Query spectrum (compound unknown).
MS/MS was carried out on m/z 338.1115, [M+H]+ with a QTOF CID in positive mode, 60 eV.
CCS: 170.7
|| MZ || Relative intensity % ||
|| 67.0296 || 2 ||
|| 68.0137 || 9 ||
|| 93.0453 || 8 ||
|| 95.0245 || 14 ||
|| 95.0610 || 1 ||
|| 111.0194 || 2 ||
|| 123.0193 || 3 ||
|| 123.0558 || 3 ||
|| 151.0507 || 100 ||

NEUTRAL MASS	337.1038
PRECURSOR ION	C16H15F3N3O2+
FRAGMENTS	151.0507 C7H7N2O2+, 95.0245 C4H3N2O+, 93.0453 C5H5N2+
FORMULA	C16H14F3N3O2
RDBE	10
GROUPS	amide; benzene ring; pyrazole; trifluoromethyl
SMILES	O=C(c1cc2n(n1)CCCO2)N1CCc2c1cccc2C(F)(F)F
